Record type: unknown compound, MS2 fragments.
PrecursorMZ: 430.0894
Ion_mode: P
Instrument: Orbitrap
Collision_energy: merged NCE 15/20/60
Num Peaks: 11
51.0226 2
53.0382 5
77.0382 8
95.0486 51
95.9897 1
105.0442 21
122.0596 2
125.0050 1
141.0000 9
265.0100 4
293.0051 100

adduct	[M+H]+
formula	C20H19N3O4S2
smiles	CCOc1ccc(NC(=O)CSc2ccc(S(=O)(=O)c3ccccc3)nn2)cc1
name	2-{[6-(BENZENESULFONYL)PYRIDAZIN-3-YL]SULFANYL}-N-(4-ETHOXYPHENYL)ACETAMIDE
